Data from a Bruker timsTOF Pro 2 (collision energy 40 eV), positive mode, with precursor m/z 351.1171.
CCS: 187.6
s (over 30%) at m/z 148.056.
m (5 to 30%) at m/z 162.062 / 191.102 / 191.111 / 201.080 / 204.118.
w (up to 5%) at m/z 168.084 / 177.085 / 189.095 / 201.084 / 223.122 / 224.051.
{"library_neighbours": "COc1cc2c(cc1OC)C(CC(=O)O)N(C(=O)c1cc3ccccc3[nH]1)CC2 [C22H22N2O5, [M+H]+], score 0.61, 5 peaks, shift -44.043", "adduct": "[M+H]+", "formula": "C17H19FN2O3S", "precursor_ion": "C17H20FN2O3S+", "fragments": "148.056 C9H7FN+", "smiles": "Cc1cc(CS(=O)(=O)N2CC3(CCCC3)c3cccc(F)c32)no1"}
